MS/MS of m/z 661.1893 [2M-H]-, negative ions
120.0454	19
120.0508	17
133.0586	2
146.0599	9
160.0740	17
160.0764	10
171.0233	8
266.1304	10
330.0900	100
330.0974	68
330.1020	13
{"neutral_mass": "331.0991", "formula": "C16H17N3O3S", "fragments": "171.0233 C6H7N2O2S-; 160.0764 C10H10NO-; 146.0599 C9H8NO-; 120.0454 C7H6NO-", "groups": "amide, sulfonamide, benzene ring, pyridine", "smiles": "O=C(c1ccccc1)N1CC(S(=O)(=O)NCc2cccnc2)C1", "name": "1-benzoyl-N-[(pyridin-3-yl)methyl]azetidine-3-sulfonamide", "instrument": "Bruker timsTOF Pro 2", "collision_energy": "40 eV", "ccs": "244.3"}
